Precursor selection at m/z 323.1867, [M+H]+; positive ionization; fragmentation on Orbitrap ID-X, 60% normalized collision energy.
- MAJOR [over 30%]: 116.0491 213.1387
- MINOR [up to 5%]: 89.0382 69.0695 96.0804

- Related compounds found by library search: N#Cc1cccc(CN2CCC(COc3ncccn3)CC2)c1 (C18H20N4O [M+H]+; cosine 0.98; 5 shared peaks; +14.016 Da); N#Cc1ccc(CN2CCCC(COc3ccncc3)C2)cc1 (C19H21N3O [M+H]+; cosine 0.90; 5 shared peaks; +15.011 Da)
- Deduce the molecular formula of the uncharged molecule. C19H22N4O
- What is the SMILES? Cc1ccc(OCC2CCN(Cc3ccc(C#N)cc3)CC2)nn1
